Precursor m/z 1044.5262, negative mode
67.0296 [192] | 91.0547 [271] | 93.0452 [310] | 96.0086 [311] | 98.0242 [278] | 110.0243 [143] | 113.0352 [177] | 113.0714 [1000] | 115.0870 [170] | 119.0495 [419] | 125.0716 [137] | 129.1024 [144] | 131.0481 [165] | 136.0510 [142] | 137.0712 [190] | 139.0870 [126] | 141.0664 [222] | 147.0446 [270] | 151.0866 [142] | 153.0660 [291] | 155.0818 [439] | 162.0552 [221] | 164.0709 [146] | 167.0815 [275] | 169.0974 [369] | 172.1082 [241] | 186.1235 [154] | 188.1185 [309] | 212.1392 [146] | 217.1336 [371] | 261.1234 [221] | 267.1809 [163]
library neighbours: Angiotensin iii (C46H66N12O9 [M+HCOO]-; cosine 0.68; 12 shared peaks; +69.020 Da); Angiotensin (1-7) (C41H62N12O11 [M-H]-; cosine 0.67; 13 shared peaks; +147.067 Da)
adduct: [M-H]-
formula: C50H71N13O12
name: Angiotensin ii
smiles: CCC(C)C(NC(=O)C(Cc1ccc(O)cc1)NC(=O)C(NC(=O)C(CCCN=C(N)N)NC(=O)C(N)CC(=O)O)C(C)C)C(=O)NC(Cc1cnc[nH]1)C(=O)N1CCCC1C(=O)NC(Cc1ccccc1)C(=O)O
instrument: Orbitrap ID-X
collision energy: NCE 60%
